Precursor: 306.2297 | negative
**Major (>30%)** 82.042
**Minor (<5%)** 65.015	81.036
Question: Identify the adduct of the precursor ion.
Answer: [M-H]-
Question: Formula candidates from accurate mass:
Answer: C16H29N5O (-0.8 ppm), C15H33NO5 (+3.6 ppm), C15H34ClN3O (-6.7 ppm); 6 CHNOPSFCl formulas within 10 ppm
Question: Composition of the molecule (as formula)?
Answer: C16H29N5O
Question: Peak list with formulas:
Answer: 82.042 C3H4N3-
Question: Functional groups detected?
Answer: tertiary amine, urea, piperidine, pyrazole
Question: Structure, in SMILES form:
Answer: CCCN1CCC(NC(=O)Nc2ccnn2C(C)CC)CC1
Question: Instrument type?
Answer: Bruker timsTOF Pro 2
Question: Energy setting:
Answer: 60 eV
Question: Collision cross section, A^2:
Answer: 187.6
